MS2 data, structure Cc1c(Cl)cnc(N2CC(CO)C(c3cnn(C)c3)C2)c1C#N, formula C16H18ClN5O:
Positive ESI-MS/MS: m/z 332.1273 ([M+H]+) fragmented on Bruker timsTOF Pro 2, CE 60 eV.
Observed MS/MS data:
strong (>30%): 95.0610 [C5H7N2+] 117.0452 [C7H5N2+] 118.0529 [C7H6N2+] 123.9952 [C6H3ClN+] 126.0113 [C6H5ClN+] 151.0062 [C7H4ClN2+] 153.0218 [C7H6ClN2+] 180.0329 [C8H7ClN3+]
